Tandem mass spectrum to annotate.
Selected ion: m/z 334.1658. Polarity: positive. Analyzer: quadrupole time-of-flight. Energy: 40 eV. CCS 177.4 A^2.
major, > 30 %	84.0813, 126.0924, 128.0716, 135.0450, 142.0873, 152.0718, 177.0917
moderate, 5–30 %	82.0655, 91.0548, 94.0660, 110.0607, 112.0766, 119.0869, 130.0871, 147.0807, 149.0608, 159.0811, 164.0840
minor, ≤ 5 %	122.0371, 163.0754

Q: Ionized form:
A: [M+H]+
Q: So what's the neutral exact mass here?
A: 333.1576
Q: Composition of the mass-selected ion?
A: C18H24NO5+
Q: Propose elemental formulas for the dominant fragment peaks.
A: 135.0450 C8H7O2+, 128.0716 C6H10NO2+, 126.0924 C7H12NO+
Q: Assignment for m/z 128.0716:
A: C6H10NO2+
Q: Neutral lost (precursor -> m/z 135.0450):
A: C10H17NO3
Q: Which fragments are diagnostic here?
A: 84.0813 = tetrahydropyridinium (piperidine type)
Q: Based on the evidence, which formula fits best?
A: C18H23NO5
Q: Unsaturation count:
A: 8
Q: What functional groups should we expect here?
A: carboxylic acid, amide, benzene ring, piperidine
Q: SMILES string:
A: CC1(C)Cc2cccc(OCC(=O)N3CCCC(C(=O)O)C3)c2O1
Q: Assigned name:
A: 1-{2-[(2,2-dimethyl-2,3-dihydro-1-benzofuran-7-yl)oxy]acetyl}piperidine-3-carboxylic acid
